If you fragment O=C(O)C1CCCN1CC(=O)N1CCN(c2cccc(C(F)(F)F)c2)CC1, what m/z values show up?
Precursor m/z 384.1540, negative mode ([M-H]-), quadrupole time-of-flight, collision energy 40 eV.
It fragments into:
126.056 : 100; 110.061 : 8; 229.096 : 7; 154.050 : 4
Collision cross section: 192.7
